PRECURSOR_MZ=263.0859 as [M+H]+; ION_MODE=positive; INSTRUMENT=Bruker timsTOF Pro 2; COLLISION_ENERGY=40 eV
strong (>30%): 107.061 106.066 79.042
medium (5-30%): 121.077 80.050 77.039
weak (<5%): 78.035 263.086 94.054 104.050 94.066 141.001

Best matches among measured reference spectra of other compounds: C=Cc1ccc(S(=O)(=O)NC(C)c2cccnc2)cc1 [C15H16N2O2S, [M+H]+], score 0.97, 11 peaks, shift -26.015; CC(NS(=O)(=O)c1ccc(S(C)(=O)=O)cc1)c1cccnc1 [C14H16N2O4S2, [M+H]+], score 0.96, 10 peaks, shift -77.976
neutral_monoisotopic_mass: 262.0776
From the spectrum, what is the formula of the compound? C13H14N2O2S
Interpret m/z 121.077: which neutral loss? C6H6O2S
SMILES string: CC(NS(=O)(=O)c1ccccc1)c1cccnc1
Which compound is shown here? N-[1-(pyridin-3-yl)ethyl]benzenesulfonamide
